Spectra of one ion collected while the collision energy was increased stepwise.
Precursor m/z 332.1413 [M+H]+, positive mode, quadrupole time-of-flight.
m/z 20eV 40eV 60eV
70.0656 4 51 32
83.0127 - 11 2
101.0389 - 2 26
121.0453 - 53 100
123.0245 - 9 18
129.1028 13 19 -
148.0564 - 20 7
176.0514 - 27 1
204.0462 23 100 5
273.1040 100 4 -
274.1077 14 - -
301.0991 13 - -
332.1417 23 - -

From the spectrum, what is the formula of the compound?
C17H18FN3O3
SMILES:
CNC(=O)C1CCCN1C(=O)Cc1coc(-c2ccc(F)cc2)n1
